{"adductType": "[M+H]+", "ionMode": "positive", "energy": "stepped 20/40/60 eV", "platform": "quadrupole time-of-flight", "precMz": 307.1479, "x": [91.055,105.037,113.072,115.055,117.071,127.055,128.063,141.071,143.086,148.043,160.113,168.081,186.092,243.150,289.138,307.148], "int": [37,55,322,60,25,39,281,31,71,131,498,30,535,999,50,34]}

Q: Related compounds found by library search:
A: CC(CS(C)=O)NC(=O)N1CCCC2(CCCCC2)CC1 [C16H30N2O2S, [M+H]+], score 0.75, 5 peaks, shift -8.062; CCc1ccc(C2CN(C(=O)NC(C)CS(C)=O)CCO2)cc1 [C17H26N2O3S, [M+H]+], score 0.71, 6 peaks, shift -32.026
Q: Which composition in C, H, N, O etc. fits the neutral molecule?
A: C16H22N2O2S
Q: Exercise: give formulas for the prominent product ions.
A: 243.150 C15H19N2O+; 186.092 C12H12NO+; 160.113 C11H14N+; 148.043 C5H10NO2S+; 143.086 C11H11+; 128.063 C10H8+; 115.055 C9H7+; 113.072 C5H9N2O+
Q: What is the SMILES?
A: CC(CS(C)=O)NC(=O)N1CCC=C(c2ccccc2)C1
